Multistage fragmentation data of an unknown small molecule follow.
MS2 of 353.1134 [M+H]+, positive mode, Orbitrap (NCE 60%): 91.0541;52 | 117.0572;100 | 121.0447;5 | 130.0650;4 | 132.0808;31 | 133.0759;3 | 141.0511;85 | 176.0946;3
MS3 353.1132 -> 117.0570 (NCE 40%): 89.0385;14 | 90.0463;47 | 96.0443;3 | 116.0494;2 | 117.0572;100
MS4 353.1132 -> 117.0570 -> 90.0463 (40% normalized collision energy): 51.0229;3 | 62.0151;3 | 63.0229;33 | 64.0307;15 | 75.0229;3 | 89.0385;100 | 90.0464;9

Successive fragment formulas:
C17H19F2N2O2S+ -(C9H12F2NO2S)-> C8H7N+ -(CHN)-> C7H6+
Q: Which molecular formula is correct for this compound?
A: C17H18F2N2O2S
Q: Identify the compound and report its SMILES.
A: O=S(=O)(Cc1ccc(C(F)F)cc1)NCC1(c2ccccn2)CC1
